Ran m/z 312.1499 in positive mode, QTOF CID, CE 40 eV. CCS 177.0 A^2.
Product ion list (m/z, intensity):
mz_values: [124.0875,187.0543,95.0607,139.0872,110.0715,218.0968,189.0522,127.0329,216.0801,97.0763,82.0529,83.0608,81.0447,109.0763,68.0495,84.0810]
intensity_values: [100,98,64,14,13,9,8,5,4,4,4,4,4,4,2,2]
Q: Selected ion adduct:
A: [M+H]+
Q: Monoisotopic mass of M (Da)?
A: 311.1416
Q: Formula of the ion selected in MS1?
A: C13H22N5O2S+
Q: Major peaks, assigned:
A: 218.0968 C8H16N3O2S+, 187.0543 C7H11N2O2S+, 124.0875 C6H10N3+, 110.0715 C5H8N3+, 95.0607 C5H7N2+
Q: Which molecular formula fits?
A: C13H21N5O2S
Q: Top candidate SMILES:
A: CN(Cc1cnn(C)c1)S(=O)(=O)c1cn[nH]c1C(C)(C)C
